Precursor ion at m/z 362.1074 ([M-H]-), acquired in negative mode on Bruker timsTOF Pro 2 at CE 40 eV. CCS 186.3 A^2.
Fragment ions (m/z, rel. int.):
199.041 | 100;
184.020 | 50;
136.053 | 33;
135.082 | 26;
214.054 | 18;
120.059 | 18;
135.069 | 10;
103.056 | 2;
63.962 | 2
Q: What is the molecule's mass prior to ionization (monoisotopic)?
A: 363.1140
Q: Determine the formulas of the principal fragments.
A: 214.054 C9H12NO3S-; 135.082 C9H11O-; 135.069 C8H9NO-; 120.059 C8H8O-
Q: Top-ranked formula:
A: C18H21NO5S
Q: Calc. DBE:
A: 9
Q: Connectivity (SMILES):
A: COc1c(C)cc(S(=O)(=O)NC(Cc2ccccc2)C(=O)O)cc1C
